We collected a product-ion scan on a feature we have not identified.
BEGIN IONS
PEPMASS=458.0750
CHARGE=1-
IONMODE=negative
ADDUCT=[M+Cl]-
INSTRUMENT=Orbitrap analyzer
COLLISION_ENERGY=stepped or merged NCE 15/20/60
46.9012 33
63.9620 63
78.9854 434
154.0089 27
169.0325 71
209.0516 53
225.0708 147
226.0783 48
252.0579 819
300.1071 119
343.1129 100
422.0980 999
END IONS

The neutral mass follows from [M+Cl]- as 458.0750 - 34.9694 = 423.1056 Da.
Formula: C22H18FN3O3S, +0.7 ppm, RDBE 15 (one of 112 candidates at 5 ppm).
Breaking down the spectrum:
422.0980 C22H17FN3O3S-, loss of hydrogen chloride (ClH)
343.1129 C21H14FN3O-, loss of CH4ClO2S
226.0783 C13H9FN3-, loss of C9H9ClO3S
209.0516 C13H6FN2-, loss of C9H12ClNO3S
169.0325 C8H9O2S-, loss of C14H9ClFN3O
78.9854 CH3O2S-, loss of C21H15ClFN3O
63.9620 O2S-, loss of C22H18ClFN3O
Which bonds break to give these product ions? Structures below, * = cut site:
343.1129 *c1ccc(C)c(C(=O)Nc2ccc(-c3nc4c(F)cccc4[nH]3)cc2)c1
226.0783 *Nc1ccc(-c2nc3c(F)cccc3[nH]2)cc1
209.0516 *c1ccc(-c2nc3c(F)cccc3[nH]2)cc1
169.0325 *c1cc(S(C)(=O)=O)ccc1C
It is N-[4-(4-fluoro-1H-1,3-benzodiazol-2-yl)phenyl]-5-methanesulfonyl-2-methylbenzamide, C22H18FN3O3S; SMILES string Cc1ccc(S(C)(=O)=O)cc1C(=O)Nc1ccc(-c2nc3c(F)cccc3[nH]2)cc1.
Closely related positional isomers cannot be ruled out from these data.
